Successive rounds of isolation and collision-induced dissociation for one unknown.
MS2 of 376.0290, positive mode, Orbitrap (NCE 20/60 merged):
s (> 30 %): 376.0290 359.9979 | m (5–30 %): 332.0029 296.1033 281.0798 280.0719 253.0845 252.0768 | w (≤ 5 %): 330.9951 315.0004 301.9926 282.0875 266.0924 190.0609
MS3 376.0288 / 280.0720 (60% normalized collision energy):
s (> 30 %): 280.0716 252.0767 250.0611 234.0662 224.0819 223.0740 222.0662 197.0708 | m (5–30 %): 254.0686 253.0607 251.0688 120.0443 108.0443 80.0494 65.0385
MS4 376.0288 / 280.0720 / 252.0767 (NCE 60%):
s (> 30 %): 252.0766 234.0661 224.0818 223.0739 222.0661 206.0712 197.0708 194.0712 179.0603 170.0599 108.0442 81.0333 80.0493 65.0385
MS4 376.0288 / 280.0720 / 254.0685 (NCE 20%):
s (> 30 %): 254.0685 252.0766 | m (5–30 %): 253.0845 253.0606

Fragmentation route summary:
C16H15BrN3O3+, minus CH5Br gives C15H10N3O3+, minus CO gives C14H10N3O2+
C16H15BrN3O3+, minus CH5Br gives C15H10N3O3+, minus CN gives C14H10N2O3+
ADDUCT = [M+H]+
FORMULA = C16H14BrN3O3
NAME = WHI-P154
SMILES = c1(OC)cc2c(Nc3ccc(O)c(Br)c3)ncnc2cc1OC
